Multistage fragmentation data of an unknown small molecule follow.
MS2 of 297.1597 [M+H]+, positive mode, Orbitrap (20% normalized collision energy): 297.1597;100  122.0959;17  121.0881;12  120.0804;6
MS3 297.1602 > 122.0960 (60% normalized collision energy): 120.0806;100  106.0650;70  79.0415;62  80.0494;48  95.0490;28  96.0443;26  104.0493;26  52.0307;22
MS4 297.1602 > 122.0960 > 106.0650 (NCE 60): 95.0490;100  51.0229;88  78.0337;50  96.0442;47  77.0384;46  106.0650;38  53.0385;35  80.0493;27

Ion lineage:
C18H21N2O2+ -(C10H9NO2)-> C8H12N+ -(CH4)-> C7H8N+
formula	C18H20N2O2
smiles	COc1ccc2c(c1)CCN2C(=O)C(C)(C)c1cccnc1
